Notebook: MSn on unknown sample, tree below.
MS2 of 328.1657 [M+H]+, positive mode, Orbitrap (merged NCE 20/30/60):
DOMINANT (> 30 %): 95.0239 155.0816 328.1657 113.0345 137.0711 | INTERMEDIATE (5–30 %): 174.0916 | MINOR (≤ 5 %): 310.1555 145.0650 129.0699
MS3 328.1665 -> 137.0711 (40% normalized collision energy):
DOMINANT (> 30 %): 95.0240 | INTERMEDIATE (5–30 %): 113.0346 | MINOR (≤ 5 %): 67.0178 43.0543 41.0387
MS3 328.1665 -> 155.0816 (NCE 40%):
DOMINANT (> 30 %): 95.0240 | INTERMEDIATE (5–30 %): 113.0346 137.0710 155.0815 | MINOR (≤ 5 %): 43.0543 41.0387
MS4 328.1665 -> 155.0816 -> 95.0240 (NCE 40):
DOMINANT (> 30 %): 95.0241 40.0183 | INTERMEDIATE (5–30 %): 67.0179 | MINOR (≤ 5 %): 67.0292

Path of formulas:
C18H22N3O3+ -(C11H13NO2)-> C7H9N2O+
formula: C18H21N3O3
smiles: c1(C2CN(C(=O)c3ccn(C(C)C)n3)CC2C(=O)O)ccccc1
name: (3S,4R)-4-phenyl-1-[1-(propan-2-yl)-1H-pyrazole-3-carbonyl]pyrrolidine-3-carboxylic acid
